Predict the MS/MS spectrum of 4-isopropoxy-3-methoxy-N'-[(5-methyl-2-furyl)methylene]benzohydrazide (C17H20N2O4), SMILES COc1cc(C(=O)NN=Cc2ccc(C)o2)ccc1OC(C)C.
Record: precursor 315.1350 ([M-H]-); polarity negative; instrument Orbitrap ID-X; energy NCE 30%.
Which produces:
low abundance (up to 5%) at m/z 148.040 [C8H6NO2-].
less abundant (5 to 30%) at m/z 41.998 [CNO-], 201.055, 208.099 [C11H14NO3-], 215.046, 216.079, 229.050, 244.074, 257.057 [C13H9N2O4-], 272.081 [C14H12N2O4-], 273.125 [C15H17N2O3-].
abundant (over 30%) at m/z 123.009, 150.032 [C8H6O3-], 230.070 [C12H10N2O3-], 315.136 [C17H19N2O4-].
